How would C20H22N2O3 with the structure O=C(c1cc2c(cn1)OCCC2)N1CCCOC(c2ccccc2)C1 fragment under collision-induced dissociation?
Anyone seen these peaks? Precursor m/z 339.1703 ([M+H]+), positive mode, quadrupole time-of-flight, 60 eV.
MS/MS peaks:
77.040, 10
79.055, 14
106.066, 3
134.061, 100
152.071, 3
Ion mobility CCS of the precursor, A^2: 174.8
